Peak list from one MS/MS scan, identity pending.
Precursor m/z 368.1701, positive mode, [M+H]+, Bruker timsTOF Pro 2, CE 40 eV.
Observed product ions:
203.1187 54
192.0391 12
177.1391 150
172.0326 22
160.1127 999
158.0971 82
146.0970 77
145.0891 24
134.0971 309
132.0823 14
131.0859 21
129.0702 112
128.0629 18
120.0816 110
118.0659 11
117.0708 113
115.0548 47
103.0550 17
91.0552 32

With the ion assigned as [M+H]+, the free molecule has mass 368.1701 - 1.0073 = 367.1628.
Candidates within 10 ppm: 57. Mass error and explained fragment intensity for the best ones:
C17H20F3N5O +2.3 ppm, 100%
C15H25N7S2 +4.2 ppm, 100%
C19H21N5O3 -4.4 ppm, 100%
C20H19F2N5 +5.4 ppm, 100%
C14H21N7O5 +6.6 ppm, 100%
Fragments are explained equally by C17H20F3N5O and C15H25N7S2; identified formula C17H20F3N5O (+2.3 ppm, RDBE 9).
Candidate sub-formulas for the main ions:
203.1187 C12H15N2O+, loss of C5H6F3N3
177.1391 C11H17N2+, loss of C6H4F3N3O
146.0970 C10H12N+, loss of C7H9F3N4O
129.0702 C10H9+, loss of C7H12F3N5O
115.0548 C9H7+, loss of C8H14F3N5O
Q: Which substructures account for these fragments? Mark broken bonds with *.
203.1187 *C(=O)NC1CCN(C)C1c1ccccc1
177.1391 *NC1CCN(C)C1c1ccccc1
The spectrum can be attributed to 3-(1-methyl-2-phenylpyrrolidin-3-yl)-1-[1-methyl-3-(trifluoromethyl)-1H-pyrazol-4-yl]urea, C17H20F3N5O, CN1CCC(NC(=O)Nc2cn(C)nc2C(F)(F)F)C1c1ccccc1.
